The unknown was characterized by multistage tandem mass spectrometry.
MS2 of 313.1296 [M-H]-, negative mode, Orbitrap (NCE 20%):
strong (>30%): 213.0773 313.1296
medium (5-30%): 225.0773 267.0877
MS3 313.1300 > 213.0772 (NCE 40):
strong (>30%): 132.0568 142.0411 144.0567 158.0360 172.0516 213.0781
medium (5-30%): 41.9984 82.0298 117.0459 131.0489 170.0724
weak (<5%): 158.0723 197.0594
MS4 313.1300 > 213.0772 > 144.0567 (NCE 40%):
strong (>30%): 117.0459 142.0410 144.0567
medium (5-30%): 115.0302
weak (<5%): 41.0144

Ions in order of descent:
C16H17N4O3- -(C5H8O2)-> C11H9N4O-
formula	C16H18N4O3
smiles	CCOC(=O)CCc1c(C)[nH]n(-c2nc3ccccc3[nH]2)c1=O
